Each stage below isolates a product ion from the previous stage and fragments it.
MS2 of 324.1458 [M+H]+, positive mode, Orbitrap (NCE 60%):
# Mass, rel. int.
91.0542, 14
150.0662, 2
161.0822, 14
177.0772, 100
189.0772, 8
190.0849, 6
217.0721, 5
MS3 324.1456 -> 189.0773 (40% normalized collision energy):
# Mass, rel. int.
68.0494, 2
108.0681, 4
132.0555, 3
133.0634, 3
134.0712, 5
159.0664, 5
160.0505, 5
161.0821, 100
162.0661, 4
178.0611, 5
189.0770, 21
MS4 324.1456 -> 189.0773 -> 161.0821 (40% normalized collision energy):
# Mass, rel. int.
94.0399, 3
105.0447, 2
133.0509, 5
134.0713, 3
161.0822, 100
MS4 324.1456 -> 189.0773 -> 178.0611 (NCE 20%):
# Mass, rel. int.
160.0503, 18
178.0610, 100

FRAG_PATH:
C17H18N5O2+ -(C8H9NO)-> C9H9N4O+ -(CO)-> C8H9N4+
{"formula": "C17H17N5O2", "smiles": "O=C(Cn1cnc2nc3n(c2c1=O)CCC3)NCc1ccccc1"}
